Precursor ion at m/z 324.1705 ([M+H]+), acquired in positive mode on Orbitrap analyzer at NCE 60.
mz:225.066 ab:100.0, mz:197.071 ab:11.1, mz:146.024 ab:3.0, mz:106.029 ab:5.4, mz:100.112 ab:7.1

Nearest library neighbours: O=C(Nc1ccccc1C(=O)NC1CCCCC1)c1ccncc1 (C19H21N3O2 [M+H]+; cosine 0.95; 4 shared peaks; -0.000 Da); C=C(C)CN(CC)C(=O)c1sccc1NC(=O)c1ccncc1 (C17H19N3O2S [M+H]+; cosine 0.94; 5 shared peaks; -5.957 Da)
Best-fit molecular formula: C19H21N3O2
Identify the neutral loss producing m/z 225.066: C6H13N
Structure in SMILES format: C1CCCN(C(=O)c2ccccc2NC(=O)c2ccncc2)CC1
